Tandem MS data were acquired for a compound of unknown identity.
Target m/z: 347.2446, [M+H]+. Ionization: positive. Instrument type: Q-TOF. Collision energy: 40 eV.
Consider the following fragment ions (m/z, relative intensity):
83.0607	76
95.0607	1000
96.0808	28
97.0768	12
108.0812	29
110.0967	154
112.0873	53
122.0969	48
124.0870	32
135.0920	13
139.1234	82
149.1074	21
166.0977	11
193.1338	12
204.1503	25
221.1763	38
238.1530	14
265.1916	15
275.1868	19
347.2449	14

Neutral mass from [M+H]+: 347.2446 - 1.0073 = 346.2373 Da.
Formula: C19H30N4O2, +1.3 ppm, RDBE 7 (one of 17 candidates at 10 ppm).
Consistent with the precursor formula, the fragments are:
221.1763 C12H21N4+, loss of C7H10O2
139.1234 C8H15N2+, loss of C11H16N2O2
124.0870 C6H10N3+, loss of C13H21NO2
122.0969 C8H12N+, loss of C11H19N3O2
112.0873 C5H10N3+, loss of C14H21NO2
110.0967 C7H12N+, loss of C12H19N3O2
95.0607 C5H7N2+, loss of C14H24N2O2
83.0607 C4H7N2+, loss of C15H24N2O2
Cleavage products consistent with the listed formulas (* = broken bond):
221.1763 *N(Cc1nccn1C)C1CC12CCNCC2
139.1234 *CN(*)C1CC12CCNCC2
112.0873 *N(*)Cc1nccn1C
110.0967 *C1CC12CCNCC2
Best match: Cn1ccnc1CN(C(=O)CCOCC1CC1)C1CC12CCNCC2 [C19H30N4O2]
